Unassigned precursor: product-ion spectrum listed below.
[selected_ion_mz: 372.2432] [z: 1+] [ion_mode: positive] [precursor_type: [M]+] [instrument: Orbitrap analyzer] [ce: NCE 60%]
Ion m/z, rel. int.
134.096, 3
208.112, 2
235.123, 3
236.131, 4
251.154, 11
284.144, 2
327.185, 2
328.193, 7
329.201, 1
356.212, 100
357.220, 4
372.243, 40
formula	C25H30N3+
smiles	CN(C)c1ccc(C(=C2C=CC(=[N+](C)C)C=C2)c2ccc(N(C)C)cc2)cc1
name	Gentian violet cation
